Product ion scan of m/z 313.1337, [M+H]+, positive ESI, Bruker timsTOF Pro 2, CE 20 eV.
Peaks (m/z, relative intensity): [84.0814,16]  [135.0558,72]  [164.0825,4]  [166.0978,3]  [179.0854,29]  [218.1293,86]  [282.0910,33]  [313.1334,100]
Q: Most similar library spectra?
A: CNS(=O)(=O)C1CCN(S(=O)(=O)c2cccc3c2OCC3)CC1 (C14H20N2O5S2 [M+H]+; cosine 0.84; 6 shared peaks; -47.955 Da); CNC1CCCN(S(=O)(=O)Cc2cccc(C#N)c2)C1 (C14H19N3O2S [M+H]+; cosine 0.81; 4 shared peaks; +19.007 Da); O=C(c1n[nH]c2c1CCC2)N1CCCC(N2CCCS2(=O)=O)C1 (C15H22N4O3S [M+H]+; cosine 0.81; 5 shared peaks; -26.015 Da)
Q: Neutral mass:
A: 312.1256
Q: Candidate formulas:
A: C11H14F2N8O (+1.8 ppm), C13H26ClO4P (+2.2 ppm), C13H20N4O3S (+2.6 ppm), C11H17FN8S (-5.3 ppm), C9H20N4O8 (-5.4 ppm); 40 CHNOPSFCl formulas within 10 ppm
Q: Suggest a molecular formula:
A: C13H20N4O3S
Q: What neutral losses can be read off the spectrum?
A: CH5N (methylamine) to 282.0910
Q: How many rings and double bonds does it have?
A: 6
Q: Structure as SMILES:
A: CNS(=O)(=O)C1CCCN(C(=O)c2n[nH]c3c2CCC3)C1
Q: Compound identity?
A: 1-{1H,4H,5H,6H-cyclopenta[c]pyrazole-3-carbonyl}-N-methylpiperidine-3-sulfonamide
